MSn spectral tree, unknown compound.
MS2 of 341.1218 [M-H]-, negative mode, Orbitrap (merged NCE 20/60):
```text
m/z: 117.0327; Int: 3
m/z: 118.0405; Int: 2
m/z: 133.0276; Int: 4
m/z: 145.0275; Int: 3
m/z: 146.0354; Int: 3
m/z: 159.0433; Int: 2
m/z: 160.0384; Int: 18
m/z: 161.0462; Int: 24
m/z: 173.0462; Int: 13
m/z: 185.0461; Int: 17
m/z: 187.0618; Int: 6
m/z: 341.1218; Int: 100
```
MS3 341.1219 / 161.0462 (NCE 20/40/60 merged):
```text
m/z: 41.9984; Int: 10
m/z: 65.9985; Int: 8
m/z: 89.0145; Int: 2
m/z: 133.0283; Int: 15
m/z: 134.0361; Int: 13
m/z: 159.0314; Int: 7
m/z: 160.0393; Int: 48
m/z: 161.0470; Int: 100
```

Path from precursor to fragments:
C18H15F2N4O-, minus C11H10F2 gives C7H5N4O-
1. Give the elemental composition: C18H16F2N4O
2. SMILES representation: O=c1[nH]cnc2c(N3CCC(c4ccc(F)c(F)c4)CC3)nccc12
